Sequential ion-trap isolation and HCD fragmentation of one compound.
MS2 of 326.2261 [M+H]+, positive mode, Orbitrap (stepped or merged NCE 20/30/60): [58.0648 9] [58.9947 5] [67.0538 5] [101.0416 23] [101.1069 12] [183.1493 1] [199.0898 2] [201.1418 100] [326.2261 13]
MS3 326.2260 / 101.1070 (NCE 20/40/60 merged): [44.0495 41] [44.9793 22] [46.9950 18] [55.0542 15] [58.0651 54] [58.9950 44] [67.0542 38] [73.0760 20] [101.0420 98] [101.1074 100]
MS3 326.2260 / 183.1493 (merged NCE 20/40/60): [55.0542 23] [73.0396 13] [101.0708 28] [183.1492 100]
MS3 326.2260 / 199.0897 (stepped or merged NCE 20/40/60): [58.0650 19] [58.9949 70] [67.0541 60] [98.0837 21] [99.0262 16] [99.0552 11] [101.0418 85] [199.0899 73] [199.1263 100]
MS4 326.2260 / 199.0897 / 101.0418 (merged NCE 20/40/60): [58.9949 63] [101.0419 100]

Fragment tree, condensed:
C17H32N3OS+, minus C12H19NOS gives C5H13N2+
C17H32N3OS+, minus C7H13NS gives C10H19N2O+
C17H32N3OS+, minus C8H17N gives C9H15N2OS+, minus C4H6N2O gives C5H9S+
Formula: C17H31N3OS
Smiles: O=C(NC1CCCCC1)N1CCCN(C2CCSCC2)CC1
